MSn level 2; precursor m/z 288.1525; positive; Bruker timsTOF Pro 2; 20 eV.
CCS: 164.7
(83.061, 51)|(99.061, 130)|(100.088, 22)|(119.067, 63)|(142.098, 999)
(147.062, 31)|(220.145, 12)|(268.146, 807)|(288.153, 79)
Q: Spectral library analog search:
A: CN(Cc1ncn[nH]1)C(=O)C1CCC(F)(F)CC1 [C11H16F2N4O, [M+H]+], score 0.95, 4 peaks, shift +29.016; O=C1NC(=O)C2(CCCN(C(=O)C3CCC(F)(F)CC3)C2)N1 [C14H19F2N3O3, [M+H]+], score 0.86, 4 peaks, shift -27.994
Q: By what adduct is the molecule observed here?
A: [M+H]+
Q: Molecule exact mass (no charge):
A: 287.1445
Q: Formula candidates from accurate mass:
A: C16H21N3S (-1.4 ppm), C13H19F2N3O2 (+2.4 ppm), C12H24ClF2NO2 (-4.0 ppm), C10H23F2N3O2S (-9.3 ppm); 15 CHNOPSFCl formulas within 10 ppm
Q: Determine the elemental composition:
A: C13H19F2N3O2
Q: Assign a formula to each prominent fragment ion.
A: 268.146 C13H19FN3O2+, 147.062 C7H9F2O+, 142.098 C6H12N3O+, 119.067 C6H9F2+, 99.061 C6H8F+, 83.061 C4H7N2+
Q: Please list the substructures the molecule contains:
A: amide
Q: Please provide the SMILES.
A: Cc1nc(CCN(C)C(=O)C2CCCC(F)(F)C2)no1
